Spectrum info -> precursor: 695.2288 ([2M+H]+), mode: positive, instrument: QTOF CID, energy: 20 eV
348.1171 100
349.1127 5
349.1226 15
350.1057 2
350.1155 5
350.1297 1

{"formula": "C17H18FN3O2S"}
